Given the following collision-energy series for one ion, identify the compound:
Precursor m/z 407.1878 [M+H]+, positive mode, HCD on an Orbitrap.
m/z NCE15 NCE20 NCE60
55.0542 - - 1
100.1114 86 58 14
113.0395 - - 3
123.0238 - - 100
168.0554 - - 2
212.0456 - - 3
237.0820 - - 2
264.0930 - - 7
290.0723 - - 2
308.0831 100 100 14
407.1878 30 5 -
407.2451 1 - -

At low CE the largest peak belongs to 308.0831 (C17H11FN3O2+); by high CE, 123.0238 (C7H4FO+) is largest.
1. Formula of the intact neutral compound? C23H23FN4O2
2. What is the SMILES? c1(F)cccc(C(=O)Nc2c(C(=O)N3CCCCCC3)cnn2-c2ccccc2)c1
